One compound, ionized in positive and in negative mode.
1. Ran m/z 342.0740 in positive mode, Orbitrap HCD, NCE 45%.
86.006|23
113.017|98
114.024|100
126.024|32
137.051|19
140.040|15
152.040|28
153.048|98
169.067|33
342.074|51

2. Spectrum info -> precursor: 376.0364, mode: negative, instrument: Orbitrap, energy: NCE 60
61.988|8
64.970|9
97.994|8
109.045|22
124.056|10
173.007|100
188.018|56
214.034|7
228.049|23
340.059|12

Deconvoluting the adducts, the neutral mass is 341.0667 from 342.0740 as [M+H]+; 341.0670 from 376.0364 as [M+Cl]-.
FORMULA	C14H16FN3O2S2
FRAGMENTS	from the [M+Cl]- precursor, 340.059 C14H15FN3O2S2-, 109.045 C7H6F-, 64.970 HO2S-
SMILES	Cc1cc(S(=O)(=O)NC2CCN(c3nccs3)C2)ccc1F
